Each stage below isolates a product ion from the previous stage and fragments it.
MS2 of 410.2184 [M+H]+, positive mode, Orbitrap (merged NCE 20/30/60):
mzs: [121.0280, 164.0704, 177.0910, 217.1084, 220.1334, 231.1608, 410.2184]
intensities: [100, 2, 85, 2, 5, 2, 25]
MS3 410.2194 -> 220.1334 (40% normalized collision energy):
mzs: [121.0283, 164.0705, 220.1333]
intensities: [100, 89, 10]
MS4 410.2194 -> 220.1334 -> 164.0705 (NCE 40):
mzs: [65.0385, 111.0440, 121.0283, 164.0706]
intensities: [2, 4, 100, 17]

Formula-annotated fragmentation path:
C22H28N5O3+ -(C9H10N4O)-> C13H18NO2+ -(C4H8)-> C9H10NO2+
What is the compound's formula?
C22H27N5O3
Best-matching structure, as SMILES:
CCCCOc1ccc(C(=O)NCCn2nc(-n3nc(C)cc3C)ccc2=O)cc1
